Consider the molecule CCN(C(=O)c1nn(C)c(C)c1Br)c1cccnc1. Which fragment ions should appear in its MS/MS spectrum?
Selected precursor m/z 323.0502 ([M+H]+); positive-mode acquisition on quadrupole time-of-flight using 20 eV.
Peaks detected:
199.982 = 16.7 (C6H7BrN3+)
200.966 = 38.6 (C6H6BrN2O+)
201.974 = 4.6 (C6H7BrN2O+)
228.014 = 72.4 (C8H11BrN3+)
243.124 = 3.7 (C13H15N4O+)
323.050 = 100.0 (C13H16BrN4O+)
